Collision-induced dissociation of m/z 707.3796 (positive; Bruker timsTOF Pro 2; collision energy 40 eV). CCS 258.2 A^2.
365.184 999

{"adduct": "[2M+Na]+", "formula": "C20H26N2O3", "fragments": "365.184 C20H26N2NaO3+"}
